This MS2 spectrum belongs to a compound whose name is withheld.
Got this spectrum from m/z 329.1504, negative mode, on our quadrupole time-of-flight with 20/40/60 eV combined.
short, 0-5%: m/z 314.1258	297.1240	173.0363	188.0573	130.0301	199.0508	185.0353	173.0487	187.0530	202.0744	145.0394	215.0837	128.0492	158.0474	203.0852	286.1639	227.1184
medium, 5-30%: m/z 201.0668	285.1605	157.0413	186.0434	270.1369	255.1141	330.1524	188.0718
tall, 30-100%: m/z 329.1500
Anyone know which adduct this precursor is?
[M-H]-
Neutral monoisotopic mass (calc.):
330.1580
Main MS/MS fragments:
314.1258 C17H18N2O4-, 285.1605 C17H21N2O2-, 270.1369 C16H18N2O2-, 255.1141 C15H15N2O2-, 201.0668 C11H9N2O2-, 188.0718 C11H10NO2-, 186.0434 C10H6N2O2-, 157.0413 C9H5N2O-
Empirical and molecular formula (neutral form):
C18H22N2O4
What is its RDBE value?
9
Report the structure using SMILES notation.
C1CC(CC(=O)O)CN(c2ccnc3cc(OC)c(OC)cc23)C1
